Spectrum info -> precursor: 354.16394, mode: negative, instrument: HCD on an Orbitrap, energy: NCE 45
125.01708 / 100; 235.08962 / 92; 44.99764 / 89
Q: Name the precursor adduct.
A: [M-H]-
Q: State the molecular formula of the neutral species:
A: C20H25N3OS
Q: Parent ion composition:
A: C20H24N3OS-
Q: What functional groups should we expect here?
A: amide, tertiary amine, benzene ring, thiazole
Q: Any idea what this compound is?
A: N-{5-BENZYL-4H,5H,6H,7H-[1,3]THIAZOLO[5,4-C]PYRIDIN-2-YL}CYCLOHEXANECARBOXAMIDE
Q: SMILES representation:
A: O=C(Nc1nc2c(s1)CN(Cc1ccccc1)CC2)C1CCCCC1
